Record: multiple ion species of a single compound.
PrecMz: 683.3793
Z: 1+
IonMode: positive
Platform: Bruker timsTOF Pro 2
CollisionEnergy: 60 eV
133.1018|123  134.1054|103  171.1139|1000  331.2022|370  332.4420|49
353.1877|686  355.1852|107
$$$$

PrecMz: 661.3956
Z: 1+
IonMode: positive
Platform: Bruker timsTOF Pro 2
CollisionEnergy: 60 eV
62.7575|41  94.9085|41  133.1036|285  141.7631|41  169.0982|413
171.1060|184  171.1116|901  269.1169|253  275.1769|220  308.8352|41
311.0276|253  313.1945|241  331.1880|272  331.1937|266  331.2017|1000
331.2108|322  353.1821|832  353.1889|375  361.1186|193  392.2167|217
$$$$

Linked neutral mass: 330.1950 from 683.3793 as [2M+Na]+, 330.1942 from 661.3956 as [2M+H]+
Formula: C19H26N2O3
Fragments: from the [2M+Na]+ precursor, 133.1018 C10H13+
Smiles: Cc1cc(C)c(CC(=O)N2CCC(CN3CCOC3=O)C2)c(C)c1
